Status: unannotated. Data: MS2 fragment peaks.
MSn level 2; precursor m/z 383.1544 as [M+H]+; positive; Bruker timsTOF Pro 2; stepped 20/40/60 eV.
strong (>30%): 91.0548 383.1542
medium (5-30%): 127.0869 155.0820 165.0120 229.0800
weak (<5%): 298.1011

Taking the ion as [M+H]+, the neutral mass is 383.1544 - 1.0073 = 382.1471 Da.
Taking C20H22N4O2S from the 112 candidates at 10 ppm (+2.0 ppm error, RDBE 12).
With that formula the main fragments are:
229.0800 C13H13N2S+, loss of C7H10N2O2
165.0120 C7H5N2OS+, loss of C13H18N2O
155.0820 C7H11N2O2+, loss of C13H12N2S
127.0869 C6H11N2O+, loss of C14H12N2OS
91.0548 C7H7+, loss of C13H16N4O2S; benzyl/tropylium
Interpreted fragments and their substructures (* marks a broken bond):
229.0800 *c1cc2c(C)nn(Cc3ccccc3)c2s1
165.0120 *C(=O)c1cc2c(C)nn(*)c2s1
155.0820 *C(=O)N1CCNC(=O)C1(C)C
127.0869 *N1CCNC(=O)C1(C)C
On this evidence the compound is 4-{1-benzyl-3-methyl-1H-thieno[2,3-c]pyrazole-5-carbonyl}-3,3-dimethylpiperazin-2-one (C20H22N4O2S), SMILES C(c1ccccc1)n1nc(C)c2cc(C(=O)N3CCNC(=O)C3(C)C)sc21.
